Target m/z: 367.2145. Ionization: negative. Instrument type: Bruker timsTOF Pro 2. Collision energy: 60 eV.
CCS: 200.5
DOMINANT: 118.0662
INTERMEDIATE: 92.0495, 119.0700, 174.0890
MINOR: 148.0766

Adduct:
[M-H]-
Molecular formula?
C21H28N4O2
Structure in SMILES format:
C(=O)(NC(C)c1ccc(NC(=O)CC)cc1)N1CCC(n2cccc2)CC1
